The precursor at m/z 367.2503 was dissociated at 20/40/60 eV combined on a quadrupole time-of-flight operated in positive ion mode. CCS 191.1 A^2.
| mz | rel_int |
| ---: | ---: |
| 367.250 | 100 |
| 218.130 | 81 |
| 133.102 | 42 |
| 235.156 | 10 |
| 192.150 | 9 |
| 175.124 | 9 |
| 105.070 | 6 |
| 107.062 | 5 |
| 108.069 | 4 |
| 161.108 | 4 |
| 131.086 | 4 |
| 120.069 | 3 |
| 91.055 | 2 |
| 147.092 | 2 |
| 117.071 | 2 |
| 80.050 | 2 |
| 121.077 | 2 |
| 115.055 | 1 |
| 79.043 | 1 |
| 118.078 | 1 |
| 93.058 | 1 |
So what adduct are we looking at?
[M+H]+
Formulas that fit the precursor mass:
C19H31FN4O2 (-0.2 ppm), C22H30N4O (+2.9 ppm), C12H28F2N10O (+4.0 ppm), C19H36F2O2S (+7.1 ppm), C16H35FN4O2S (-9.4 ppm); 26 CHNOPSFCl formulas within 10 ppm
Elemental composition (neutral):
C22H30N4O
What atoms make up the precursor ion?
C22H31N4O+
Substructure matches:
urea, benzene ring, pyridine, piperidine
Write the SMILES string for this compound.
Cc1ccc(C(C)NC(=O)NCC2CCN(c3ccncc3)CC2)c(C)c1
